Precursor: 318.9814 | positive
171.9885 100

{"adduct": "[M+H]+", "formula": "C9H10N4OS4", "smiles": "CSc1nnc(NC(=O)CSc2nc(C)cs2)s1", "instrument": "Orbitrap ID-X", "collision_energy": "NCE 15%"}
